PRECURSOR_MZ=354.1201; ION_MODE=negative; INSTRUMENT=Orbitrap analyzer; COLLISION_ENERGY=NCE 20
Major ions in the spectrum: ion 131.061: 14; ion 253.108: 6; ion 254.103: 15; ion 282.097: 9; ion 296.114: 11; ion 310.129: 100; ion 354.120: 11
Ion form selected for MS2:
[M-H]-
Neutral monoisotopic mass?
355.1281
Q: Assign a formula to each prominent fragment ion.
310.129 C16H16N5O2-, 296.114 C15H14N5O2-, 254.103 C13H12N5O-
Write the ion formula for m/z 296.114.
C15H14N5O2-
Composition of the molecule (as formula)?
C17H17N5O4
Write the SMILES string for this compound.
Cc1ccccc1N1CCn2c1nc1c2c(=O)n(CC(=O)O)c(=O)n1C
